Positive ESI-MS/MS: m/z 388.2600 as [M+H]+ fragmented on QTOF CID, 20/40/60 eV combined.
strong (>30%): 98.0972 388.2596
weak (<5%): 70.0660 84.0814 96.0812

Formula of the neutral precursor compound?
C22H33N3O3
Which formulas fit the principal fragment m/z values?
98.0972 C6H12N+
Output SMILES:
N1(C(=O)COc2ccc(C=CC)cc2OC)CCN(C2CCCN(C)C2)CC1
